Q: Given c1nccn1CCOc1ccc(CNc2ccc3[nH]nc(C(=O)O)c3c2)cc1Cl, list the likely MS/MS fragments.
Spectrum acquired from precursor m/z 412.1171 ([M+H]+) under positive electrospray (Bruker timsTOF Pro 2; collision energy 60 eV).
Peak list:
strong (>30%): 95.061 [C5H7N2+]
medium (5-30%): 69.045 [C3H5N2+] 141.011 [C7H6ClO+]
weak (<5%): 68.051 93.045 [C5H5N2+] 102.049 141.029 197.094
